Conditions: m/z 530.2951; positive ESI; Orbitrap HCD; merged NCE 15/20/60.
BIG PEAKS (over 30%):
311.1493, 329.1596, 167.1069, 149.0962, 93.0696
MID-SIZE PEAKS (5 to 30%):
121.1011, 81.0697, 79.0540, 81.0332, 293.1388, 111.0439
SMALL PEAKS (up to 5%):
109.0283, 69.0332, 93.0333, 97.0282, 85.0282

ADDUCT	[M+NH4]+
FORMULA	C26H40O10
SMILES	CC(C)(O)C1CC=C(C(=O)OCC2OC(OC(=O)C3=CCC(C(C)(C)O)CC3)C(O)C(O)C2O)CC1
NAME	Cuniloside B
MAIN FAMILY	Myrtaceae
